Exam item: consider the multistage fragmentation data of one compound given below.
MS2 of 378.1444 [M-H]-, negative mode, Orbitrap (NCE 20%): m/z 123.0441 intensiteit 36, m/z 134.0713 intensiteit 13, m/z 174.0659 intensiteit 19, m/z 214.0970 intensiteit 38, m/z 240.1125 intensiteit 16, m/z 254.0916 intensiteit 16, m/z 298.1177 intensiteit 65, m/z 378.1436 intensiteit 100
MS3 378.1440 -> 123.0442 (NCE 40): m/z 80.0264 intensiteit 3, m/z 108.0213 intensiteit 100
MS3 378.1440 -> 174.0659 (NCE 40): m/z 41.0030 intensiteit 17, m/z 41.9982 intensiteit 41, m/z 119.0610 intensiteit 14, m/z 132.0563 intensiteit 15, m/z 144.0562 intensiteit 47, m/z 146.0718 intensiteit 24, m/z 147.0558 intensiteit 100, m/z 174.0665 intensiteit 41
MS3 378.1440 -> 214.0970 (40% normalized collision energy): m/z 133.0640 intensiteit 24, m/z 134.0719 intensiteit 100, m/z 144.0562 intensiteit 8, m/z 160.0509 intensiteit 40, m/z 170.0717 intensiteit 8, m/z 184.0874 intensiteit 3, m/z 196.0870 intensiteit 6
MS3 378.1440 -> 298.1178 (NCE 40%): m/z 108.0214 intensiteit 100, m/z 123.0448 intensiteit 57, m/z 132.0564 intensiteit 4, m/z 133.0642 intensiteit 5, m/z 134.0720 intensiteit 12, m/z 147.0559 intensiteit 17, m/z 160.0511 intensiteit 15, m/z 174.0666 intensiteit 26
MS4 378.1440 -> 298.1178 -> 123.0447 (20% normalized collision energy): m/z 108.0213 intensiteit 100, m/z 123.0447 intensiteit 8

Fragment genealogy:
C21H20N3O4- -(C14H13N3O2)-> C7H7O2-
C21H20N3O4- -(C12H12O3)-> C9H8N3O-
C21H20N3O4- -(C9H8O3)-> C12H12N3O-
C21H20N3O4- -(C5H4O)-> C16H16N3O3- -(C9H9N3O)-> C7H7O2-
Empirical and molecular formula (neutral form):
C21H21N3O4
Structure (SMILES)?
COc1ccccc1OCC(=O)Nc1c(C#N)c(C)c(C)n1Cc1ccco1
